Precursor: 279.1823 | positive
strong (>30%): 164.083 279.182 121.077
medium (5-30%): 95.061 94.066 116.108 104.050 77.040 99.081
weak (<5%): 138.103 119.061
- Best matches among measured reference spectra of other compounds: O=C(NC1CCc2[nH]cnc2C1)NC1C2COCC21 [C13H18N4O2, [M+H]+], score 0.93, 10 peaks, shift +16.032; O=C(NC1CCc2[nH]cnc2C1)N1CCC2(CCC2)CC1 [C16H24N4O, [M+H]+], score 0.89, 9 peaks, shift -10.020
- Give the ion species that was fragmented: [M+H]+
- Top-ranked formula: C14H22N4O2
- What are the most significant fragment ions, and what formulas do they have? 164.083 C8H10N3O+, 121.077 C7H9N2+, 116.108 C6H14NO+, 95.061 C5H7N2+, 94.066 C6H8N+
- Double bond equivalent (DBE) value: 6
- SMILES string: CCOC1CC(NC(=O)NC2CCc3[nH]cnc3C2)C1
- Instrument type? Bruker timsTOF Pro 2
- Which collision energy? 20/40/60 eV combined
- Collision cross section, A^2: 175.0
